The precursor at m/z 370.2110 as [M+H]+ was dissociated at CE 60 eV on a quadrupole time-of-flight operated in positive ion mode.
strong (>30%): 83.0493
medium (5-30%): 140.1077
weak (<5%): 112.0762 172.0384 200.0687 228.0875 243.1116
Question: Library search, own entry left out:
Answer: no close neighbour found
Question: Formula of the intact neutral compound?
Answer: C19H26F3N3O
Question: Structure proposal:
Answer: CC1CC1C(=O)NCCCN1CCN(c2cccc(C(F)(F)F)c2)CC1
